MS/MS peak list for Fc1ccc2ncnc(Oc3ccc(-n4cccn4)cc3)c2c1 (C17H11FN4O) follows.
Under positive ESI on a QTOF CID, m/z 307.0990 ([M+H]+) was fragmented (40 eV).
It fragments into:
above 30% of base peak:
138.0355; 110.0407; 170.0717; 307.0998 [C17H12FN4O+]; 143.0609 [C9H7N2+]
5-30%:
116.0502; 148.0207 [C8H3FNO+]; 165.0464 [C8H6FN2O+]; 83.0301; 240.0696 [C14H9FN2O+]; 280.0898; 239.0626 [C14H8FN2O+]; 90.0345; 142.0533; 122.0407; 159.0794; 132.0685 [C8H8N2+]; 115.0548; 161.0712 [C9H9N2O+]
below 5%:
89.0392
CCS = 175.1
